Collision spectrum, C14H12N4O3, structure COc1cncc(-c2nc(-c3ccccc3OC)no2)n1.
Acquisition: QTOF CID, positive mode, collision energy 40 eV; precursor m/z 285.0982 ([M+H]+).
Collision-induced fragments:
intense (>30%):
109.0406
moderate (5-30%):
79.0302 82.0296
faint (<5%):
127.0510
CCS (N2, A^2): 158.4
